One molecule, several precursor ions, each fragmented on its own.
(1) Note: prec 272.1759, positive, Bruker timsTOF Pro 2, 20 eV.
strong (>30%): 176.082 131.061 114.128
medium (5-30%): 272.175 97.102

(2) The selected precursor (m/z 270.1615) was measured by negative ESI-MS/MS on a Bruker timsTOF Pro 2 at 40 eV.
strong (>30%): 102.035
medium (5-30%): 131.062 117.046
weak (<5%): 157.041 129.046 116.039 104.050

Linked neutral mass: 271.1686 from 272.1759 as [M+H]+, 271.1688 from 270.1615 as [M-H]-
Question: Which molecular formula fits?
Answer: C16H21N3O
Question: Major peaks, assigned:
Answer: from the [M+H]+ precursor, 176.082 C9H10N3O+, 131.061 C8H7N2+, 114.128 C7H16N+, 97.102 C7H13+
Question: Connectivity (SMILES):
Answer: CC1CCCC(NC(=O)CNc2ccc(C#N)cc2)C1
